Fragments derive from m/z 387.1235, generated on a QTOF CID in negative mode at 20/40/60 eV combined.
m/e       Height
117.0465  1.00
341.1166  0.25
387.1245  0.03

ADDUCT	[M+HCOO]-
FORMULA	C18H19ClN4O
FRAGMENTS	341.1166 C18H18ClN4O-, 117.0465 C7H5N2-
NEUTRAL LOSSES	CH2O2 (formic acid from the adduct) to 341.1166
RDBE	11
SMILES	n1cn(CCCNC(=O)NCc2ccccc2Cl)c2ccccc12
